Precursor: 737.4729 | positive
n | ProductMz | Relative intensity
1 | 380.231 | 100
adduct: [2M+Na]+
neutral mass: 357.2416
formula: C21H31N3O2
fragments: 380.231 C21H31N3NaO2+
instrument: Bruker timsTOF Pro 2
collision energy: 40 eV
ccs: 278.6
